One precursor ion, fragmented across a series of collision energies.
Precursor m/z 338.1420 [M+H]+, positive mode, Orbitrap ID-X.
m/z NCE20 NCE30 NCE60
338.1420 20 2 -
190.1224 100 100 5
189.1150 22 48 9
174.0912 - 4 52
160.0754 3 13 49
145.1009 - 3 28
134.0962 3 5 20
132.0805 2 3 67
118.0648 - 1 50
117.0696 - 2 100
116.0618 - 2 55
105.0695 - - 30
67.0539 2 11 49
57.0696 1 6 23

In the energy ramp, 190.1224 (C12H16NO+) starts as the base peak and 117.0696 (C9H9+) ends as it.
1. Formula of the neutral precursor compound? C17H23NO4S
2. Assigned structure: CC(C(=O)N1CCc2ccccc2C1)S(=O)(=O)C1CCOCC1
